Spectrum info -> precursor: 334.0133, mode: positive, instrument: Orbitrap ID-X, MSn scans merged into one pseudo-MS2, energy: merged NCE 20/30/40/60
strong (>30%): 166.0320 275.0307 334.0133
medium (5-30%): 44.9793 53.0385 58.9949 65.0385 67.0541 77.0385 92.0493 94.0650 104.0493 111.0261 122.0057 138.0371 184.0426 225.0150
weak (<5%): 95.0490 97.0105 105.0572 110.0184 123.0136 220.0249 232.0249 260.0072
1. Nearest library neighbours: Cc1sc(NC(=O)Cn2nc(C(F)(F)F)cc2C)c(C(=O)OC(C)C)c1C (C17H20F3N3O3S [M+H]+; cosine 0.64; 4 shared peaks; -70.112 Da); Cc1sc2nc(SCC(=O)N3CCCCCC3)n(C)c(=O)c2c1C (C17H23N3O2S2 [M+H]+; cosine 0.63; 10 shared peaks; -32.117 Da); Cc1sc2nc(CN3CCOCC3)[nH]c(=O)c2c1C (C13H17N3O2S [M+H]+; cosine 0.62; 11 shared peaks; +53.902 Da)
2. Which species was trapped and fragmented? [M+H]+
3. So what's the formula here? C14H11N3OS3
4. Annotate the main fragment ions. 225.0150 C9H9N2OS2+, 123.0136 C6H5NS+, 122.0057 C6H4NS+, 44.9793 CHS+
5. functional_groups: thioether, thiophene, pyrimidine
6. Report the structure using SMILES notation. Cc1sc2nc3n(c(=O)c2c1C)N=C(c1cccs1)CS3
